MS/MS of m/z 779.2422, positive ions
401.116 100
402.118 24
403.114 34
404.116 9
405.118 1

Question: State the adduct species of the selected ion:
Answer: [2M+Na]+
Question: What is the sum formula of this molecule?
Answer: C18H20ClFN4O2
Question: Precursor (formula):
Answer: C36H40Cl2F2N8NaO4+
Question: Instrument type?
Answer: Bruker timsTOF Pro 2
Question: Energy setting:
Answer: 20 eV
Question: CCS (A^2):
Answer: 260.9
